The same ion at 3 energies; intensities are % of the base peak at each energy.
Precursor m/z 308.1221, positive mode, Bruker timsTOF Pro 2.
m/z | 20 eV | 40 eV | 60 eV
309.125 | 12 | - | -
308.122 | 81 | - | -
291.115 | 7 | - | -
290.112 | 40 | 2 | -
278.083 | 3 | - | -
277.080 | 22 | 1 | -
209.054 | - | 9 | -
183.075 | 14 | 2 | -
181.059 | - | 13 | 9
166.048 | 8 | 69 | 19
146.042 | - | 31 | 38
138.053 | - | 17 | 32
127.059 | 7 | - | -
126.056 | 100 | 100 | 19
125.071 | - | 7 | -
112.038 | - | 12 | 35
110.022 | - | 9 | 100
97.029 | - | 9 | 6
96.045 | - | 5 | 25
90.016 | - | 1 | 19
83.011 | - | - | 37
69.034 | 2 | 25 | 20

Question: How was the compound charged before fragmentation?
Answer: [M+H]+
Question: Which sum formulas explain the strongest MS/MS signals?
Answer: 290.112 C12H15F3N3O2+; 277.080 C11H12F3N2O3+; 183.075 C6H10F3N2O+; 181.059 C6H8F3N2O+; 166.048 C6H7F3NO+; 138.053 C5H7F3N+; 112.038 C3H5F3N+; 110.022 C3H3F3N+
Question: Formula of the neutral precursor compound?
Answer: C12H16F3N3O3
Question: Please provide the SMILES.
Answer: CNC(=O)C1(C(=O)NC2CCN(CC(F)(F)F)C2=O)CC1
